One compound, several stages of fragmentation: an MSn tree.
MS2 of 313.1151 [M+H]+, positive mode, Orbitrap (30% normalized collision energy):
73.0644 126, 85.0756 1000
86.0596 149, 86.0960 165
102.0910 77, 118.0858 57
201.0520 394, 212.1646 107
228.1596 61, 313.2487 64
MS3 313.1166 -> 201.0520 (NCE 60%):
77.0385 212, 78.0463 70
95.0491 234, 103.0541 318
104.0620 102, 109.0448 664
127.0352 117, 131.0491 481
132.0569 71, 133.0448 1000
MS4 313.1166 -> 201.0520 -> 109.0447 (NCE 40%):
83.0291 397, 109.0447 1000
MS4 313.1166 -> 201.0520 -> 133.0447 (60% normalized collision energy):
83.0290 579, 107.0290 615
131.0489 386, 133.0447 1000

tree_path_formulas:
C15H16F3N2O2+ -(C5H8N2O)-> C10H8F3O+
{"formula": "C15H15F3N2O2", "smiles": "N#CCCCNC(=O)C1Cc2ccccc2OC1C(F)(F)F"}
